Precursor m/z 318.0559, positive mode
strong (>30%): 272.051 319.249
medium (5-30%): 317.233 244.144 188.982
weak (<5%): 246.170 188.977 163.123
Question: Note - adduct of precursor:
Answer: [M+H]+
Question: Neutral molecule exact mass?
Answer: 317.0489
Question: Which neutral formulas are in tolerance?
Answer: C17H10F3NS (+0.1 ppm), C13H16ClNO4S (-0.7 ppm), C15H12FN3S2 (+9.3 ppm), C16H12ClNO4 (+9.9 ppm); 72 CHNOPSFCl formulas within 10 ppm
Question: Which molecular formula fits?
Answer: C13H16ClNO4S
Question: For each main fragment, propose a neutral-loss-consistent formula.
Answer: 272.051 C12H15ClNO2S+
Question: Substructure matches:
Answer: carboxylic acid, sulfonamide, benzene ring, pyrrolidine, aryl chloride
Question: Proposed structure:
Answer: Cc1ccc(Cl)c(S(=O)(=O)N2CCCC2(C)C(=O)O)c1
Question: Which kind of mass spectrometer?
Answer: Bruker timsTOF Pro 2
Question: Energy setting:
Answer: 20 eV
Question: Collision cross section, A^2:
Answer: 172.8
